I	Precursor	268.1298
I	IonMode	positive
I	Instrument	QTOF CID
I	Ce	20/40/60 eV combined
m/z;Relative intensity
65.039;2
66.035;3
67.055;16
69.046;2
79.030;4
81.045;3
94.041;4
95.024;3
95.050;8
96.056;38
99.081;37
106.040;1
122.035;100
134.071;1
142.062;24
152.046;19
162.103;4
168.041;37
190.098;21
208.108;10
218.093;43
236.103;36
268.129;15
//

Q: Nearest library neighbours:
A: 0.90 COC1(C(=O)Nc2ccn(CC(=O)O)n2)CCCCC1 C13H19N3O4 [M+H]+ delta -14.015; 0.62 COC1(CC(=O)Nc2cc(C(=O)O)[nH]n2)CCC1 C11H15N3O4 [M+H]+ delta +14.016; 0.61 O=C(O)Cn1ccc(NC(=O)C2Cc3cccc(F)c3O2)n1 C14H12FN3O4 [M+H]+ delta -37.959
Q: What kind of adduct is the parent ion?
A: [M+H]+
Q: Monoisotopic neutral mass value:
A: 267.1219
Q: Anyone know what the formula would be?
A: C12H17N3O4
Q: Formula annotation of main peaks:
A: 218.093 C11H12N3O2+; 122.035 C5H4N3O+; 96.056 C4H6N3+
Q: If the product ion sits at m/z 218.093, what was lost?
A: CH6O2
Q: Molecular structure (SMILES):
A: OC(=O)Cn1ccc(NC(=O)C(OC)C2CCC2)n1
Q: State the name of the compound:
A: 2-[3-(2-cyclobutyl-2-methoxyacetamido)-1H-pyrazol-1-yl]acetic acid
